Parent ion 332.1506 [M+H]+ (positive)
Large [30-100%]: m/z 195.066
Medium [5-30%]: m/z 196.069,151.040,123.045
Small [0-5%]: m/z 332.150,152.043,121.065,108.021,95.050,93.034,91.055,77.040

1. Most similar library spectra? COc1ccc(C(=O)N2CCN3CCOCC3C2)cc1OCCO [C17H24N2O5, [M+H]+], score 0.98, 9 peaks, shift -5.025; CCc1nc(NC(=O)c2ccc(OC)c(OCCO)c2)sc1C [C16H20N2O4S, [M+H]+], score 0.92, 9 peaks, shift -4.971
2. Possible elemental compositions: C12H27Cl2N3O3 (+1.1 ppm), C18H21NO5 (+4.1 ppm), C13H27F2NO2S2 (-5.4 ppm); 41 CHNOPSFCl formulas within 10 ppm
3. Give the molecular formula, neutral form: C18H21NO5
4. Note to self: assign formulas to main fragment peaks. 195.066 C10H11O4+; 151.040 C8H7O3+; 123.045 C7H7O2+; 108.021 C6H4O2+; 77.040 C6H5+
5. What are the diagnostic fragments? 77.040 = phenyl
6. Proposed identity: 2-{5-[2-(furan-2-yl)pyrrolidine-1-carbonyl]-2-methoxyphenoxy}ethan-1-ol
7. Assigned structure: C(=O)(c1ccc(OC)c(OCCO)c1)N1CCCC1c1ccco1
8. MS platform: Bruker timsTOF Pro 2
9. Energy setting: 20/40/60 eV combined
